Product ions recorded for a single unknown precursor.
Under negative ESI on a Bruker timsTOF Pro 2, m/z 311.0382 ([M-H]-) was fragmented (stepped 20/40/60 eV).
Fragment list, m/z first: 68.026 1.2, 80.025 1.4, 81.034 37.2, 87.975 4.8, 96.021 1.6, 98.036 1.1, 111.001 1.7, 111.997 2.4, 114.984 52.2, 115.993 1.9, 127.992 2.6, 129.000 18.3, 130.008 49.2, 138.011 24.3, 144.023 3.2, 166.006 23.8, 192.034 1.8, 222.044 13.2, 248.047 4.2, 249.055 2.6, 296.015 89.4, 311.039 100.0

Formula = C12H13ClN4O2S
Smiles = CS(=O)c1nncn1CC(=O)NCc1ccc(Cl)cc1
